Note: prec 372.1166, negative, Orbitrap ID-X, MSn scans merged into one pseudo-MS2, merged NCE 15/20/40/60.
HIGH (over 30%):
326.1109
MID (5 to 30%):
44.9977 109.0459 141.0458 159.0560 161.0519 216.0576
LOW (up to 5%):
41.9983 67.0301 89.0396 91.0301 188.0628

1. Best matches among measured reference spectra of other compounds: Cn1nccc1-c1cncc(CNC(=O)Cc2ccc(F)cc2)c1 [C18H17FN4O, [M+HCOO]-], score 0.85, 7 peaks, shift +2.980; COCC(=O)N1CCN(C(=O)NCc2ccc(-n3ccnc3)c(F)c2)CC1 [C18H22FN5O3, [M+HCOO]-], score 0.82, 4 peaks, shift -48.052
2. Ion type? [M+HCOO]-
3. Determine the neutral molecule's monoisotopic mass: 327.1183
4. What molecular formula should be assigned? C18H15F2N3O
5. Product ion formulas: 326.1109 C18H14F2N3O-, 161.0519 C9H6FN2-, 109.0459 C7H6F-
6. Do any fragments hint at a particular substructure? 41.9983 = cyanate
7. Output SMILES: Cc1ccc(F)cc1C(=O)NCc1ccc(-n2ccnc2)c(F)c1
